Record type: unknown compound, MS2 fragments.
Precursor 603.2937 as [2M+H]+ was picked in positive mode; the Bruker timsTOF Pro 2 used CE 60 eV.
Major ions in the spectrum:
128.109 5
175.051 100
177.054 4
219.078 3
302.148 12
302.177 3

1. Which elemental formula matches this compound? C16H19N3O3
2. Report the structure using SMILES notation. [nH]1c(=O)n(C)c2cc(C(=O)N3CCOC4CCCC43)ccc12
